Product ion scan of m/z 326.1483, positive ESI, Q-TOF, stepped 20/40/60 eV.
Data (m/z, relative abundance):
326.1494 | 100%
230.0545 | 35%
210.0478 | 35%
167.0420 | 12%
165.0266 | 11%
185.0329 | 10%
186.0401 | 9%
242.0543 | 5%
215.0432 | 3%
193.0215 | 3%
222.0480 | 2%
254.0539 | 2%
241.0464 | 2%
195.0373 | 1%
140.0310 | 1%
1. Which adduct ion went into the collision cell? [M+H]+
2. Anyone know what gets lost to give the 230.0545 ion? C7H12
3. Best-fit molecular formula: C16H18F3N3O
4. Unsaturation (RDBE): 8
5. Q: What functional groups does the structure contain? amide, pyridine, imidazole, trifluoromethyl
6. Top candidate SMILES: CC(C)C1(CNC(=O)c2ccc3nc(C(F)(F)F)cn3c2)CC1
